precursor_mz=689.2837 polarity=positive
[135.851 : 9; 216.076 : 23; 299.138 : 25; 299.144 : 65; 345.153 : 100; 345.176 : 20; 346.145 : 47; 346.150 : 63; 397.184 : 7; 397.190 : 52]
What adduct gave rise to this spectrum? [2M+H]+
Identify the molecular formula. C18H20N2O5
Substructure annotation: carboxylic acid, amide, benzene ring, piperidine, furan
Report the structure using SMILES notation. CNC(=O)C1CCC(C(=O)O)N(C(=O)c2coc3c(C)cccc23)C1
Instrument: Bruker timsTOF Pro 2
CE: 40 eV
Collision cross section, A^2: 268.6
